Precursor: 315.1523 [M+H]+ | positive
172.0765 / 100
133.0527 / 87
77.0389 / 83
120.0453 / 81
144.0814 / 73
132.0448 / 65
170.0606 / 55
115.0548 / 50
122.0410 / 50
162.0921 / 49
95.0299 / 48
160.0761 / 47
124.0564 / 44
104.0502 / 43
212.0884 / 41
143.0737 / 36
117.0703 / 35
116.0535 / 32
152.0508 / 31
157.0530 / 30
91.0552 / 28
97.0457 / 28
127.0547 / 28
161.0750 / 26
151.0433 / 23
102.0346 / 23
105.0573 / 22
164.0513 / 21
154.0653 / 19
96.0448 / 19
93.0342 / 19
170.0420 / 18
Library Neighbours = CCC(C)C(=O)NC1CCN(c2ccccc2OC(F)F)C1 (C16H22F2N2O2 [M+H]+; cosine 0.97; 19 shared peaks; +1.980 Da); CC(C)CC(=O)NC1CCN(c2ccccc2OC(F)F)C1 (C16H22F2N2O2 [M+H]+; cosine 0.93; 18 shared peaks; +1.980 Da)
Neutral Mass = 314.1442
Formula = C15H20F2N2O3
Smiles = FC(F)Oc1ccccc1N1CCC(NC(=O)CCOC)C1
Instrument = Bruker timsTOF Pro 2
Collision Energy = 60 eV
Ccs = 167.0
